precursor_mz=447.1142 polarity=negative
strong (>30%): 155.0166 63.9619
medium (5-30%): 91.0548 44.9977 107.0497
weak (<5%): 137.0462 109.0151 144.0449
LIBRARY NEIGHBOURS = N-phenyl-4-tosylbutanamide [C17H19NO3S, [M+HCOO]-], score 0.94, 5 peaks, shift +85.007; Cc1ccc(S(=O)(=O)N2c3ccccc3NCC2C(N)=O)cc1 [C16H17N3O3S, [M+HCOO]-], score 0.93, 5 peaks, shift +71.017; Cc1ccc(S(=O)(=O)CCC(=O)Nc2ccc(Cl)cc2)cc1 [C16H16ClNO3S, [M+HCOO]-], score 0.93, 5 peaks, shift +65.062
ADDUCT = [M+HCOO]-
FORMULA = C19H19FN4O3S
FRAGMENTS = 155.0166 C7H7O2S-; 91.0548 C7H7-; 63.9619 O2S-
GROUPS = amide; sulfone; benzene ring; aryl fluoride
SMILES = Cc1ccc(S(=O)(=O)CCC(=O)Nc2ncn(Cc3cccc(F)c3)n2)cc1
INSTRUMENT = Orbitrap ID-X
COLLISION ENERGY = 60% (normalized)
